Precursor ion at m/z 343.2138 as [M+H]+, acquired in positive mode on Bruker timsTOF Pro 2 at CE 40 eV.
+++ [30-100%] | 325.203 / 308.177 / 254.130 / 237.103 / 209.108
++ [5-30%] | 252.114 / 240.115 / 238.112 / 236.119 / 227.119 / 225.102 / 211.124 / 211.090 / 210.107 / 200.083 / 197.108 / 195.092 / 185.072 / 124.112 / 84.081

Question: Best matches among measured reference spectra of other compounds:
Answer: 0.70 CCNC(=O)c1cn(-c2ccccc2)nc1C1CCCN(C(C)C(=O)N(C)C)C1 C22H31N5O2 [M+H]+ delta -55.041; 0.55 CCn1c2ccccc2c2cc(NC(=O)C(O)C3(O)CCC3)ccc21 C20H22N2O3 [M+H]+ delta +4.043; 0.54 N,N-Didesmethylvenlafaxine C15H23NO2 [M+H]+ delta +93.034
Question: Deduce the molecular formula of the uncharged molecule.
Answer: C19H26N4O2
Question: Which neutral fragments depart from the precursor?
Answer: H2O (water) to 325.203
Question: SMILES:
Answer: CC(C)(O)CN1CCCC(c2nn(-c3ccccc3)cc2C(N)=O)C1
